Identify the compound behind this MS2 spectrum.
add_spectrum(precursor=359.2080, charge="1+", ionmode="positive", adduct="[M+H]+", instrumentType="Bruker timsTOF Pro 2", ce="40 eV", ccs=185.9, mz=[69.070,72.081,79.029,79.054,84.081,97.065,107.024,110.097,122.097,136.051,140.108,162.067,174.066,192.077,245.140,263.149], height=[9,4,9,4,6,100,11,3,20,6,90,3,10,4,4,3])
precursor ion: C19H27N4O3+
fragments: 140.108 C8H14NO+, 122.097 C8H12N+, 97.065 C6H9O+
formula: C19H26N4O3
rdbe: 9
name: 8-[(1S)-2,2-dimethylcyclopropanecarbonyl]-6,6-dimethyl-2-(pyrazine-2-carbonyl)-5-oxa-2,8-diazaspiro[3.5]nonane
smiles: CC1(C)CN(C(=O)C2CC2(C)C)CC2(CN(C(=O)c3cnccn3)C2)O1
